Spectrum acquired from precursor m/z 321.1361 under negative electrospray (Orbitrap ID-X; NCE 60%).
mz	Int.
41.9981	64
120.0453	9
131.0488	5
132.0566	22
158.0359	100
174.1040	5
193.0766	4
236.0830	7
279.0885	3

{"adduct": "[M-H]-", "precursor_ion": "C18H17N4O2-", "fragments": "236.0830 C14H10N3O-; 174.1040 C10H12N3-; 158.0359 C8H4N3O-; 132.0566 C7H6N3-; 131.0488 C7H5N3-; 120.0453 C7H6NO-; 41.9981 CNO-", "formula": "C18H18N4O2", "class": "Organoheterocyclic compounds / Benzimidazoles", "smiles": "CCCn1c(NC(=O)c2cccc(C(N)=O)c2)nc2ccccc21", "name": "Takinib"}
